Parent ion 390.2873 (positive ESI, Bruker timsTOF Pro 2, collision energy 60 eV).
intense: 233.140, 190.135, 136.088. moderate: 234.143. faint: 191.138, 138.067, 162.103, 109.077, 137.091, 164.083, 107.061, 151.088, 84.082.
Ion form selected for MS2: [M+H]+. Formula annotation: C21H35N5O2. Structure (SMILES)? Cc1cc(N2CCC(NC(=O)N3CCC(OCC(C)C)CC3)CC2)nc(C)n1. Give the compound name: N-[1-(2,6-dimethylpyrimidin-4-yl)piperidin-4-yl]-4-(2-methylpropoxy)piperidine-1-carboxamide.
